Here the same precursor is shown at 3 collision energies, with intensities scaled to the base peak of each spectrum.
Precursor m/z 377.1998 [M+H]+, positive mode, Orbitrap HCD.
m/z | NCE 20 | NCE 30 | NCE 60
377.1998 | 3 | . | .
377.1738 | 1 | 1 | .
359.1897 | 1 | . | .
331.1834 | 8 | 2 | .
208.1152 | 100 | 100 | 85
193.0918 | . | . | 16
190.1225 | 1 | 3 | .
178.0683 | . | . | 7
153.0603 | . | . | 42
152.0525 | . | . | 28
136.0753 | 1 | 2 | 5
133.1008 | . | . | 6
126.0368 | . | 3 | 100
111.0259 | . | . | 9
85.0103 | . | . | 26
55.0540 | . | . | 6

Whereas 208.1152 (C12H18NS+) is the most intense fragment under gentle conditions, 126.0368 (C6H8NS+) prevails under harsh ones.
1. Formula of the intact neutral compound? C19H28N4O2S
2. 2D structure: CC1(C)Cc2nc(Cn3cc(C4(O)CCOCC4)nn3)sc2C(C)(C)C1
